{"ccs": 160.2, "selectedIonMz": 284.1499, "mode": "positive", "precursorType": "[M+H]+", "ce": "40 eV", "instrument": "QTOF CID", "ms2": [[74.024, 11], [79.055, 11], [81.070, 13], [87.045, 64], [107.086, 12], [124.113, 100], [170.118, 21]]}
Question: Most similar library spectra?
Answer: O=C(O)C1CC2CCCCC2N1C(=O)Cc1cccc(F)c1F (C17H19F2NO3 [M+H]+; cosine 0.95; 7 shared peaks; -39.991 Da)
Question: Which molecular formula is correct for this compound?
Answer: C14H21NO5
Question: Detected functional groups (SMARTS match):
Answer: carboxylic acid, amide, pyrrolidine
Question: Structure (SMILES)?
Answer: C1CCCC2CC(C(=O)O)N(C(=O)C3COCCO3)C12
